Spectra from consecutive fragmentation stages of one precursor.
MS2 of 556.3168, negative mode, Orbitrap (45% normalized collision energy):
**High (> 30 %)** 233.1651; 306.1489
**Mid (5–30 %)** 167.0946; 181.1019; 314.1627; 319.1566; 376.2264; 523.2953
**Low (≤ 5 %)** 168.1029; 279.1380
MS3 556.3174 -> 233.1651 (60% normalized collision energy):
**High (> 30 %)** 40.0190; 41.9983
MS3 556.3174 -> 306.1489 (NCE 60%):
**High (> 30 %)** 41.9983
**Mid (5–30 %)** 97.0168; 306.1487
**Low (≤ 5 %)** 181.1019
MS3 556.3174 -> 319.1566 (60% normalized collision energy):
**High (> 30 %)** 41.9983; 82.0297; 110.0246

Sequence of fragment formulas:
C34H42N3O4- -(C20H21NO3)-> C14H21N2O-
C34H42N3O4- -(C14H22N2O2)-> C20H20NO2-
1. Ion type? [M-H]-
2. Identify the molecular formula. C34H43N3O4
3. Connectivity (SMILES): Cc1cc(CCCC(CC(=O)NO)C(=O)NC(C(=O)NC(C)c2ccccc2)C(C)(C)C)ccc1-c1ccccc1
